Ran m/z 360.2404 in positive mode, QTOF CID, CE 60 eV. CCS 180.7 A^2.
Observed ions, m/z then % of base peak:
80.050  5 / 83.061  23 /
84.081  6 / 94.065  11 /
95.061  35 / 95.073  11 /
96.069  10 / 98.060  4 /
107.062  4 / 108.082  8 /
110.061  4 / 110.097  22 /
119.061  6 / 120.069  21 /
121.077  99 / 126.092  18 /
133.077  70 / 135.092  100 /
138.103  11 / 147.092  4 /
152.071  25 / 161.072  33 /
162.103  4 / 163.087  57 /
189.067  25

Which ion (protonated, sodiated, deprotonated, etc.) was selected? [M+H]+
What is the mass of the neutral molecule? 359.2321
Proposed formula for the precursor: C19H30N5O2+
Formula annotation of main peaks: 135.092 C8H11N2+; 133.077 C8H9N2+; 121.077 C7H9N2+
Q: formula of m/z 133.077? C8H9N2+
m/z 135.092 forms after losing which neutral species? C11H19N3O2
Provide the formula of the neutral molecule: C19H29N5O2
Equivalents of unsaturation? 8
Functional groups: amide, lactam, tertiary amine, imidazole
Give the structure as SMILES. CCN1C(=O)CCC(C(=O)NCC2=CCN(C)CC2)C1c1nccn1C
